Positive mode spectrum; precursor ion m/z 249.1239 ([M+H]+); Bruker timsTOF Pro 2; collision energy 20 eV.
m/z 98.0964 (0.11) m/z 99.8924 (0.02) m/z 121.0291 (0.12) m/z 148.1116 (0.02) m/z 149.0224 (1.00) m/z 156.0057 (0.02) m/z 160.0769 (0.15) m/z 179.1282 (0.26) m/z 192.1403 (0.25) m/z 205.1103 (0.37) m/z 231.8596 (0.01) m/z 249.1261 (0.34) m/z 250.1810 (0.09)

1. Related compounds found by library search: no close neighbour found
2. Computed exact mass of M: 248.1161
3. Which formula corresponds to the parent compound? C13H16N2O3
4. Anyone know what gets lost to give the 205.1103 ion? CH2NO
5. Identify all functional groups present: carboxylic acid; amide; secondary amine; benzene ring; piperazine
6. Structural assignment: CC1CNCCN1C(=O)c1cccc(C(=O)O)c1
